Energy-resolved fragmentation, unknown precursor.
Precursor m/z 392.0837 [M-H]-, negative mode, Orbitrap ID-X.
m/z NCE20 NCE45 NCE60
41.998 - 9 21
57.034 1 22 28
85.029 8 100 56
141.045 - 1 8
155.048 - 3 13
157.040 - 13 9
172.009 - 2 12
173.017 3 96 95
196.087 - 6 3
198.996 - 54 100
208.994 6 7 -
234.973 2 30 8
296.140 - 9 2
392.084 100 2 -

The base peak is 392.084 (C18H19ClN3O3S-) when the collision energy is low and 198.996 (C10H3N2OS-) when it is high.
1. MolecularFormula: C18H20ClN3O3S
2. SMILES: CC1CN(C(=O)Nc2cccnc2-c2ccc(Cl)s2)CC2(CCOC2)O1
